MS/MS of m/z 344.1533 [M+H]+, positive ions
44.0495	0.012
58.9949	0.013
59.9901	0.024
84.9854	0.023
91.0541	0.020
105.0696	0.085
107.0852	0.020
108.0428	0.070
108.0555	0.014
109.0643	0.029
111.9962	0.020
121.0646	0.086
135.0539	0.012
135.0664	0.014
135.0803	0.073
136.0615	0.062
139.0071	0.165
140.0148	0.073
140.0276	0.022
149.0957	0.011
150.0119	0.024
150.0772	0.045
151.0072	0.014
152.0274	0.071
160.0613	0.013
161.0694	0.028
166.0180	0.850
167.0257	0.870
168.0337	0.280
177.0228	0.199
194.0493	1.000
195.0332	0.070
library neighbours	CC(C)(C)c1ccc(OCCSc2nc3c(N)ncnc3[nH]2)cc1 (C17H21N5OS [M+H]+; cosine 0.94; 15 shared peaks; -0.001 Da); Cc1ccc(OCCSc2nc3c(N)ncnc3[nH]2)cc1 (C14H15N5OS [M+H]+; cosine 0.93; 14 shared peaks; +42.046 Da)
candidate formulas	C13H26FNO6S (-1.3 ppm), C17H21N5OS (-1.9 ppm), C14H27F2NO2S2 (+2.6 ppm), C18H27Cl2NO (-2.8 ppm); 22 CHNOPSFCl formulas within 5 ppm
formula	C17H21N5OS
precursor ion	C17H22N5OS+
fragments	194.0493 C7H8N5S+; 177.0228 C7H5N4S+; 168.0337 C5H6N5S+; 167.0257 C5H5N5S+; 166.0180 C5H4N5S+; 135.0803 C9H11O+; 121.0646 C8H9O+; 105.0696 C8H9+
diagnostic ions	136.0615 = protonated adenine
smiles	Cc1ccc(C(C)C)c(OCCSc2nc3ncnc(N)c3[nH]2)c1
instrument	Orbitrap ID-X
collision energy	NCE 60
